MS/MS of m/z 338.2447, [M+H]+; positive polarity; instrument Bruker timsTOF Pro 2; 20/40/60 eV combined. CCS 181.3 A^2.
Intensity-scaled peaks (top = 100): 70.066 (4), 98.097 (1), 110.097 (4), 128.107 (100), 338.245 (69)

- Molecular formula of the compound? C18H31N3O3
- Elucidated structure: CC1CN(CC(=O)N2CCC(C(=O)N3CCCC3)CC2)C(C)CO1
